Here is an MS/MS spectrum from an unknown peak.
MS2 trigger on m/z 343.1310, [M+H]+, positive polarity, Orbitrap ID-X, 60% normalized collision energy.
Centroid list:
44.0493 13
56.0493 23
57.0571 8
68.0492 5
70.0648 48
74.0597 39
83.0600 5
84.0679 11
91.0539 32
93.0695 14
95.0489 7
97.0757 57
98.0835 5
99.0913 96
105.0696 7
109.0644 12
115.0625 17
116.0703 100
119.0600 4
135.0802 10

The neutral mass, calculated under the [M+H]+ assumption, is 343.1310 - 1.0073 = 342.1237 Da.
Formula: C15H22N2O5S, -3.6 ppm, RDBE 6 (one of 39 candidates at 5 ppm).
Here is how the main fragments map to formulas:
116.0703 C5H10NO2+, loss of C10H13NO3S
99.0913 C5H11N2+, loss of C10H12O5S
97.0757 C5H9N2+, loss of C10H14O5S
91.0539 C7H7+, loss of C8H16N2O5S
74.0597 C3H8NO+, loss of C12H15NO4S
70.0648 C4H8N+, loss of C11H15NO5S
56.0493 C3H6N+, loss of C12H17NO5S
Cleavage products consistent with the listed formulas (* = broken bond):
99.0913 *CN1CCN(*)CC1
97.0757 *CN1CCN(*)CC1
91.0539 *c1ccc(C)cc1*
Hence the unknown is COc1ccc(C)cc1S(=O)(=O)N1CCN(CCC(=O)O)CC1, corresponding to C15H22N2O5S.
